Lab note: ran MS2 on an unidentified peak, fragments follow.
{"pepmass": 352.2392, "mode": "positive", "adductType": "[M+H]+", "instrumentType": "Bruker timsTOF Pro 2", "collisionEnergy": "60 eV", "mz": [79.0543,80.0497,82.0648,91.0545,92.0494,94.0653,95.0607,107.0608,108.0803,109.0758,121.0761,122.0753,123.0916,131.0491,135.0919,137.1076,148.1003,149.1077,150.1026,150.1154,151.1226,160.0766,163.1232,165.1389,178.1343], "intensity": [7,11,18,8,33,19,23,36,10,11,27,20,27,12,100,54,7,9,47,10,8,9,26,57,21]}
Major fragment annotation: 165.1389 C10H17N2+, 150.1026 C8H12N3+, 137.1076 C8H13N2+, 135.0919 C8H11N2+, 123.0916 C7H11N2+, 121.0761 C7H9N2+, 107.0608 C6H7N2+, 92.0494 C6H6N+. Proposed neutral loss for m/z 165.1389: C12H13NO. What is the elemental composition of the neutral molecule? C22H29N3O. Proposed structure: CCN(CC)c1ccc(CNC2CC3(CCC3)Oc3ccccc32)cn1.
